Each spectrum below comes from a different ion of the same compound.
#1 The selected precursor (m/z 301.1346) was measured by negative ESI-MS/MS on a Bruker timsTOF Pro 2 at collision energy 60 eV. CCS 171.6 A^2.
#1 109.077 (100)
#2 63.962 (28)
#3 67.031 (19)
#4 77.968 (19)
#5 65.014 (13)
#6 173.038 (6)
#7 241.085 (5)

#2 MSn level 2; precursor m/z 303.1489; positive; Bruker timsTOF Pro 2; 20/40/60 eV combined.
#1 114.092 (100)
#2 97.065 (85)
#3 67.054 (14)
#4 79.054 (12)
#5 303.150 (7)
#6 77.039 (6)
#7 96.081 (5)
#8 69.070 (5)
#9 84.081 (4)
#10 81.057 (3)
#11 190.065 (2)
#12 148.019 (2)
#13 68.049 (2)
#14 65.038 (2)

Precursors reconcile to 302.1419 from 301.1346 as [M-H]-, 302.1416 from 303.1489 as [M+H]+.
Formula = C12H22N4O3S
Fragments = from the [M-H]- precursor, 173.038 C6H9N2O2S-; 109.077 C6H9N2-; 67.031 C3H3N2-; 65.014 C3HN2-; 63.962 O2S-
Smiles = CC(C)n1cc(S(=O)(=O)NC2(CN)CCOCC2)cn1
